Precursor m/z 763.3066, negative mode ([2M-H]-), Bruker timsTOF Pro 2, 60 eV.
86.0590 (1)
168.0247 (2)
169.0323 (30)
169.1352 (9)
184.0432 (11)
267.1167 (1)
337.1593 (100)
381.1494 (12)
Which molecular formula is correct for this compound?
C18H26N2O5S
Note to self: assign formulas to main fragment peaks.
337.1593 C17H25N2O3S-; 184.0432 C8H10NO2S-; 169.1352 C9H17N2O-; 169.0323 C8H9O2S-
Give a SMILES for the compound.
Cc1ccc(S(=O)(=O)N2CCCC(NC(=O)C(C)C)C2)c(C)c1C(=O)O
